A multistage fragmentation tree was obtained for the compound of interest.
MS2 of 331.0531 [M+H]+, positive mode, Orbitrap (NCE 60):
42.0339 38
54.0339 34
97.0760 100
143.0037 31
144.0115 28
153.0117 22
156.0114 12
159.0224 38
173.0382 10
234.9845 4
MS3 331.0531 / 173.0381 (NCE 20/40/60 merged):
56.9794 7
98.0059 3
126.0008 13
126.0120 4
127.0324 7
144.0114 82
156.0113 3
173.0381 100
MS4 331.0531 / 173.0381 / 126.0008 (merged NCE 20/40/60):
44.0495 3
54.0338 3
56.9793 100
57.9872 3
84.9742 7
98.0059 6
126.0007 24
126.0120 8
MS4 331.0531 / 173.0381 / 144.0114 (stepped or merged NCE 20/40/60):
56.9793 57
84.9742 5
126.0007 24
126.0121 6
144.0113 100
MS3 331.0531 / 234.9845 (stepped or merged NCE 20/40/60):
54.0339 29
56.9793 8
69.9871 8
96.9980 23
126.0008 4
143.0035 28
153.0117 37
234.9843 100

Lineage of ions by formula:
C11H15N4O4S2+, minus C5H6N2O2S gives C6H9N2O2S+, minus CH5NO gives C5H4NOS+
C11H15N4O4S2+, minus C5H6N2O2S gives C6H9N2O2S+, minus CH3N gives C5H6NO2S+
C11H15N4O4S2+, minus C5H8N2 gives C6H7N2O4S2+
{"formula": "C11H14N4O4S2", "smiles": "Cc1n[nH]c(C)c1S(=O)(=O)NCCc1nc(C(=O)O)cs1"}
